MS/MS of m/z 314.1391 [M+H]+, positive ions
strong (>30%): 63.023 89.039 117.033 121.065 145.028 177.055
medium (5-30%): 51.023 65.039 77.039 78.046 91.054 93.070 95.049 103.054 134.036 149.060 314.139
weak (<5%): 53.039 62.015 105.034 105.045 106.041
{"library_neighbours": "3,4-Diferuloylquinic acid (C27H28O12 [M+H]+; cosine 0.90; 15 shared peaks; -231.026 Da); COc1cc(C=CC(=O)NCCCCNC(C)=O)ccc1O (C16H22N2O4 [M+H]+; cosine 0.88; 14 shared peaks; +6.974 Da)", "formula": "C18H19NO4", "diagnostic_ions": "177.055 = feruloyl acylium, 91.054 = benzyl/tropylium, 77.039 = phenyl", "smiles": "Oc1ccc(CCNC(=O)C=Cc2ccc(O)c(OC)c2)cc1", "name": "N-trans-Feruloyltyramine", "reported_from": "Piper nigrum, Tinospora crispa, Capsicum annuum, Tribulus terrestris, among others", "instrument": "Orbitrap ID-X, MSn scans merged into one pseudo-MS2", "collision_energy": "stepped or merged NCE 20/30/40/60"}
